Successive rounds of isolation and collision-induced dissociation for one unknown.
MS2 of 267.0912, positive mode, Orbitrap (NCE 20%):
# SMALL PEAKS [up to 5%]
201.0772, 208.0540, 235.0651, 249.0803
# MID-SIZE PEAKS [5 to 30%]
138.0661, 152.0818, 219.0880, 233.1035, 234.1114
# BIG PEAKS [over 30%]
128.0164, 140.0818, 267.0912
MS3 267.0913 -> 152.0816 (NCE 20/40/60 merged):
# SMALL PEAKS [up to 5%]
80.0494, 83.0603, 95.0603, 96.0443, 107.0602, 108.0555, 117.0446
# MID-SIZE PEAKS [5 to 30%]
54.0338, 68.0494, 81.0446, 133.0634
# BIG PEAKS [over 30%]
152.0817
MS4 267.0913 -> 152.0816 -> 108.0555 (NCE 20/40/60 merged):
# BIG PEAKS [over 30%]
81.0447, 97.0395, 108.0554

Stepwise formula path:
C11H15N4O2S+ -(C4H5NOS)-> C7H10N3O+ -(C2H4O)-> C5H6N3+
1. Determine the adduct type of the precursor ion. [M+H]+
2. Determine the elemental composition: C11H14N4O2S
3. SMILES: COc1cc(CN(C)c2nccc(CO)n2)sn1
